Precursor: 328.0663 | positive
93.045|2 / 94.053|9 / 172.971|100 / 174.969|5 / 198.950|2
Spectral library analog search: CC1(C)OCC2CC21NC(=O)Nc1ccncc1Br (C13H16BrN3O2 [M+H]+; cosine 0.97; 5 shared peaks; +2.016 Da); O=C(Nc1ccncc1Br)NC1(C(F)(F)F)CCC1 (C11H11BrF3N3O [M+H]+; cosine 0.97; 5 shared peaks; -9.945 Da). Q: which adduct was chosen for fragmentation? [M+H]+. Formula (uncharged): C13H18BrN3O2. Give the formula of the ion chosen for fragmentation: C13H19BrN3O2+. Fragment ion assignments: 172.971 C5H6BrN2+; 94.053 C5H6N2+. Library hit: 1-(3-bromopyridin-4-yl)-3-(2,2-dimethyloxan-4-yl)urea. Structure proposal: CC1(C)CC(NC(=O)Nc2ccncc2Br)CCO1. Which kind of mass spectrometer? Bruker timsTOF Pro 2. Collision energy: 40 eV. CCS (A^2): 176.8.
